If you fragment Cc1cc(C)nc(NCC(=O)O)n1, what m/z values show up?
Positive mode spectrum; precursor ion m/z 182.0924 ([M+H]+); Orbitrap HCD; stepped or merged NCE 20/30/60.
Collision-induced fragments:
short [≤ 5 %]: m/z 42.034 [C2H4N+], 80.049, 109.076 [C6H9N2+]
medium [5–30 %]: m/z 66.033, 67.029, 94.065, 107.060 [C6H7N2+], 125.071, 182.093 [C8H12N3O2+]
tall [> 30 %]: m/z 136.087 [C7H10N3+]
